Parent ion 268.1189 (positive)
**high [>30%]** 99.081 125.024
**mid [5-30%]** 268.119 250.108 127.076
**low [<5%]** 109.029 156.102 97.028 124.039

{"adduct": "[M+H]+", "neutral_mass": "267.1107", "formula": "C13H17NO5", "precursor_ion": "C13H18NO5+", "neutral_losses": "H2O (water) to 250.108", "smiles": "CC1(C(=O)NCc2ccc(C(=O)O)o2)CCCOC1", "instrument": "Bruker timsTOF Pro 2", "collision_energy": "20 eV", "ccs": "157.6"}
